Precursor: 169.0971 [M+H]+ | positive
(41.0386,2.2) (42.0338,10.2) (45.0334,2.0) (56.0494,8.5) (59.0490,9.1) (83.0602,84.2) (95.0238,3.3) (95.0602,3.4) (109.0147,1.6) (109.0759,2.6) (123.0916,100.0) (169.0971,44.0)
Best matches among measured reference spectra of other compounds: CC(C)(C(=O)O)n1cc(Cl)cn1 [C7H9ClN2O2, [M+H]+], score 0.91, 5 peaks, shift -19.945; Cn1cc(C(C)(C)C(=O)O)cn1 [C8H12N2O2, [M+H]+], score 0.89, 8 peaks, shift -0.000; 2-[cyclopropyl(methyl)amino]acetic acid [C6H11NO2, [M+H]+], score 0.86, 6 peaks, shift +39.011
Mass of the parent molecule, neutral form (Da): 168.0899
Formula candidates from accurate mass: C8H12N2O2 (-0.3 ppm)
State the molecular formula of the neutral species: C8H12N2O2
Which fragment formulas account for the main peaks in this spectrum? 123.0916 C7H11N2+, 95.0602 C5H7N2+, 83.0602 C4H7N2+, 59.0490 C3H7O+
Which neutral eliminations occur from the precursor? CH2O2 (formic acid (or H2O + CO)) to 123.0916
Enter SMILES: Cc1ccn(C(C)(C)C(=O)O)n1
MS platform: Orbitrap ID-X, MSn scans merged into one pseudo-MS2
CE: stepped or merged NCE 20/30/40/60
